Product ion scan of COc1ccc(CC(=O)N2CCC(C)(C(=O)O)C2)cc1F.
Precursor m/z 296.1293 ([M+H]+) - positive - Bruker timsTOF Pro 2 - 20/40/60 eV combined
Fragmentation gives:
strong (>30%): 84.0814 130.0870 139.0563 296.1295
medium (5-30%): 77.0394 96.0375 105.0343 112.0765 250.1245
weak (<5%): 109.0456 124.0327
